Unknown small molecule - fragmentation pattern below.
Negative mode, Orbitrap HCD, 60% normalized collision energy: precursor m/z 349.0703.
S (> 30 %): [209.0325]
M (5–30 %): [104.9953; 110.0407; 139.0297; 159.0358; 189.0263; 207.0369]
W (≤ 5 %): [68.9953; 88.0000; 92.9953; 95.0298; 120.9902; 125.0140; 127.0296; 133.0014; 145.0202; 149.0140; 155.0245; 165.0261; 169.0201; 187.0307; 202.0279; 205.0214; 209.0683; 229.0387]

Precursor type [M-H]-; M(neutral) = 349.0703 + 1.0073 = 350.0776 Da.
Within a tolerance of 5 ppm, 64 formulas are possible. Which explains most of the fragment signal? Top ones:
C11H13F3N6O2S +0.8 ppm, 96%
C19H9F3N4 -1.0 ppm, 91%
C8H14F4N6O3S -2.4 ppm, 94%
C16H10F4N4O -4.3 ppm, 99%
Highest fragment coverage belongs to C16H10F4N4O, which deviates by -4.3 ppm and has RDBE 12.
The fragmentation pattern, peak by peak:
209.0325 C10H4F3N2-, loss of C6H5FN2O
189.0263 C10H3F2N2-, loss of C6H6F2N2O
169.0201 C10H2FN2-, loss of C6H7F3N2O
159.0358 C9H4FN2-, loss of C7H5F3N2O
139.0297 C9H3N2-, loss of C7H6F4N2O
133.0014 C4F3N2-, loss of C12H9FN2O
Structural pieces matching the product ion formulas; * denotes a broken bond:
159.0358 *c1cnn(-c2ccccc2F)c1*
133.0014 *c1cnn(*)c1C(F)(F)F
Hence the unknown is O=C(Nc1ccncc1)c1cnn(-c2ccccc2F)c1C(F)(F)F, corresponding to C16H10F4N4O.
